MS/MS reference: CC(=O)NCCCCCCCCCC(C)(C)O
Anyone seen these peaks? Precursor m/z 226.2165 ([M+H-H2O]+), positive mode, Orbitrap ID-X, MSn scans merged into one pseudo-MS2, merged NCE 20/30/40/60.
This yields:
41.0385 12 C3H5+
43.0178 10 C2H3O+
55.0541 40 C4H7+
57.0698 7 C4H9+
60.0442 18 C2H6NO+
69.0697 37 C5H9+
72.0442 24 C3H6NO+
83.0854 17 C6H11+
97.1011 16 C7H13+
111.1168 11 C8H15+
184.2062 100 C12H26N+
226.2170 46 C14H28NO+
